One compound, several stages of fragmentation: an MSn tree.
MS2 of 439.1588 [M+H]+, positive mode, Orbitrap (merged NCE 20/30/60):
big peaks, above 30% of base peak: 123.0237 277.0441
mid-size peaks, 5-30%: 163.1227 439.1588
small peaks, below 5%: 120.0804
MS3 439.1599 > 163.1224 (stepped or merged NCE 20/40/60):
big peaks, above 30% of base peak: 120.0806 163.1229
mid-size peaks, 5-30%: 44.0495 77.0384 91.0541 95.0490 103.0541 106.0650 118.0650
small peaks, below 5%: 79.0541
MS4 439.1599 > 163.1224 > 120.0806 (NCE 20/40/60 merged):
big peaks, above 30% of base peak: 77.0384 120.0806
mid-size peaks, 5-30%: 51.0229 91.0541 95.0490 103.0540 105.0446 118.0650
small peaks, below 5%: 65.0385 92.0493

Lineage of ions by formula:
C23H24FN4O2S+ -(C13H9FN2O2S)-> C10H15N2+ -(C2H5N)-> C8H10N+
1. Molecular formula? C23H23FN4O2S
2. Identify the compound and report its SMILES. c1ccccc1N1CCN(C(=O)CCc2csc(NC(=O)c3ccc(F)cc3)n2)CC1
